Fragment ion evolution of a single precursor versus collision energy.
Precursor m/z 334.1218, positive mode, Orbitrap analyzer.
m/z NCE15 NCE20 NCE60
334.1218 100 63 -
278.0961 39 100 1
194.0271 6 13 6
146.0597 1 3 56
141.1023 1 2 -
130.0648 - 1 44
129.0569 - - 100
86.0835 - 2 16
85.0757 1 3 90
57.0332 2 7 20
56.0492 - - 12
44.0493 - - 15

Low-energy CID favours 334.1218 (C16H20N3O3S+), whereas high-energy CID favours 129.0569 (C9H7N+).
Which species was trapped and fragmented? [M+H]+. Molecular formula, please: C16H19N3O3S. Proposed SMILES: CCC(=O)N1CCN(S(=O)(=O)c2cccc3cnccc23)CC1.
